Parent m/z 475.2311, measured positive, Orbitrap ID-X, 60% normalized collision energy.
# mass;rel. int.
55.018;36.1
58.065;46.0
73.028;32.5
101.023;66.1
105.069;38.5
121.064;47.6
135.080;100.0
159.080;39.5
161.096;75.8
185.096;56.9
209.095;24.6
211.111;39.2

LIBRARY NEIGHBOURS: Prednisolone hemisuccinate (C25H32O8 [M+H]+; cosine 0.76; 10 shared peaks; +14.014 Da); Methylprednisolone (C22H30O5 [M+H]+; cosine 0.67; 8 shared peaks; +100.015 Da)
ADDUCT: [M+H]+
FORMULA: C26H34O8
PRECURSOR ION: C26H35O8+
RDBE: 10
SMILES: CC1CC2C(C(O)CC3(C)C2CCC3(O)C(=O)COC(=O)CCC(=O)O)C2(C)C=CC(=O)C=C12
NAME: Methylprednisolone hemisuccinate
